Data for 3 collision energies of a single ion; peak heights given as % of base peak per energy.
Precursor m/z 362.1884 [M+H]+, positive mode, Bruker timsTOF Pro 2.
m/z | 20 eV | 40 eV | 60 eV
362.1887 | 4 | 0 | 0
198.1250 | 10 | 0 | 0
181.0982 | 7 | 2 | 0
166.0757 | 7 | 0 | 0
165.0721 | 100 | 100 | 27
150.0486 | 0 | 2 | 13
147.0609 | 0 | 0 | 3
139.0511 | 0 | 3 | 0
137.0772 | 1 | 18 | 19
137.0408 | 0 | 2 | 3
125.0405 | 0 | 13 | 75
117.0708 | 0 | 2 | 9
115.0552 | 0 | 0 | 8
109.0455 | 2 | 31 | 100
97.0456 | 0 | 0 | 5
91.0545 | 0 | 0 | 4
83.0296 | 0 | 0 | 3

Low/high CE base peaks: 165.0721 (C10H10FO+) / 109.0455 (C7H6F+).
{"fragments": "165.0721 C10H10FO+, 137.0772 C9H10F+, 125.0405 C7H6FO+, 109.0455 C7H6F+", "formula": "C19H24FN3O3", "smiles": "CCCc1noc(CCCC(=O)NC2CCCOc3cc(F)ccc32)n1"}
